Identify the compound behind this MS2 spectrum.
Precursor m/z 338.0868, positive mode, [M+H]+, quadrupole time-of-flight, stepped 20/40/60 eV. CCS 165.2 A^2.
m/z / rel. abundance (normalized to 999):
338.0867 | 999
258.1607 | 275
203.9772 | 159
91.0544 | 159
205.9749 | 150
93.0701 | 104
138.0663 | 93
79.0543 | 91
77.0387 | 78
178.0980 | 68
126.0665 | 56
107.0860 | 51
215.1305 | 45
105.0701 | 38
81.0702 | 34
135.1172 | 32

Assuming [M+H]+, subtracting the adduct gives 338.0868 - 1.0073 = 337.0795 Da for the neutral.
The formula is C15H20BrN3O (+1.6 ppm, RDBE 7).
Annotated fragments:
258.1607 C15H20N3O+, loss of hydrogen bromide (BrH)
203.9772 C5H7BrN3O+, loss of C10H14
138.0663 C6H8N3O+, loss of C9H13Br
135.1172 C10H15+, loss of C5H6BrN3O
107.0860 C8H11+, loss of C7H10BrN3O
105.0701 C8H9+, loss of C7H12BrN3O
93.0701 C7H9+, loss of C8H12BrN3O
81.0702 C6H9+, loss of C9H12BrN3O
79.0543 C6H7+, loss of C9H14BrN3O
Possible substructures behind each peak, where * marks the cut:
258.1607 *c1c(N2CC3CC4CC(C3)CC2C4)cnn(C)c1=O
203.9772 *N(*)c1cnn(C)c(=O)c1Br
135.1172 *CC1CC2CC(*)CC(C1)C2
Identification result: 5-{4-azatricyclo[4.3.1.1,3,8]undecan-4-yl}-4-bromo-2-methyl-2,3-dihydropyridazin-3-one (C15H20BrN3O) with SMILES Cn1ncc(N2CC3CC4CC(C3)CC2C4)c(Br)c1=O.
